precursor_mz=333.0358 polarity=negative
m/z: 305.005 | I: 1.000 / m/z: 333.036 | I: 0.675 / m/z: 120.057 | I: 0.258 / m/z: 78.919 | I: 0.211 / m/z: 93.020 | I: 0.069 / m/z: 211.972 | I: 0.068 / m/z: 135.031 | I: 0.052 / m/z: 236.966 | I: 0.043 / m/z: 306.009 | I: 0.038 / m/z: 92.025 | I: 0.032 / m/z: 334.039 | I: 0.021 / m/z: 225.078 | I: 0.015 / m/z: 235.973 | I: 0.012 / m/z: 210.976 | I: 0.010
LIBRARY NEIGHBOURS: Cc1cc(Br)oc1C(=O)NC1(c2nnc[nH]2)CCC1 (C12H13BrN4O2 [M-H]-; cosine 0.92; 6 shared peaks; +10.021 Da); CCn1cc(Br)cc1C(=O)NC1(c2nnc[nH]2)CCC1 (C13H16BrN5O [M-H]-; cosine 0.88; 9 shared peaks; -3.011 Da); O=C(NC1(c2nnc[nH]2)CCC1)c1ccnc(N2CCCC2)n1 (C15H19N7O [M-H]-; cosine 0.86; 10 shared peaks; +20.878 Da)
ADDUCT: [M-H]-
FORMULA: C14H15BrN4O
FRAGMENTS: 305.005 C12H10BrN4O-, 211.972 C8H7BrNO-, 120.057 C6H6N3-, 93.020 C3HN4-, 78.919 Br-
NEUTRAL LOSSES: C2H4 (ethylene) to 305.005
DIAGNOSTIC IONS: 78.919 = bromide
RDBE: 9
SMILES: Cc1ccc(C(=O)NC2(c3nnc[nH]3)CCC2)cc1Br
INSTRUMENT: Bruker timsTOF Pro 2
COLLISION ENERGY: 20/40/60 eV combined
CCS: 174.0
